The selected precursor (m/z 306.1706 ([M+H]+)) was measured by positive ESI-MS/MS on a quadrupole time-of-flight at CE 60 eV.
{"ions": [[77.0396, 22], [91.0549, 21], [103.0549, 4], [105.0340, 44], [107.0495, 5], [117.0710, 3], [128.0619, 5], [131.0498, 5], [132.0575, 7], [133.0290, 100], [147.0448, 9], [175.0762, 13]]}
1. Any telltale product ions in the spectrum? 105.0340 = benzoyl, 91.0549 = benzyl/tropylium, 77.0396 = phenyl
2. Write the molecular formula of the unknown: C17H23NO4
3. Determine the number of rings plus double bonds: 7
4. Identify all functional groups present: carboxylic acid; amide; benzene ring
5. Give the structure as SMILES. CC(C)N(CCC(=O)O)C(=O)c1cccc2c1OC(C)(C)C2
6. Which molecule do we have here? 3-[1-(2,2-dimethyl-2,3-dihydro-1-benzofuran-7-yl)-N-(propan-2-yl)formamido]propanoic acid
